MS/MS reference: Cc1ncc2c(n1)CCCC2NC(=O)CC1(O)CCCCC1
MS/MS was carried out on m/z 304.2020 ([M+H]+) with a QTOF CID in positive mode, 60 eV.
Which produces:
• 77.039 — 44 [C6H5+]
• 79.054 — 49 [C6H7+]
• 81.071 — 11 [C6H9+]
• 106.066 — 43 [C7H8N+]
• 118.065 — 15 [C8H8N+]
• 132.069 — 14 [C8H8N2+]
• 145.077 — 93 [C9H9N2+]
• 147.092 — 100 [C9H11N2+]
CCS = 176.7
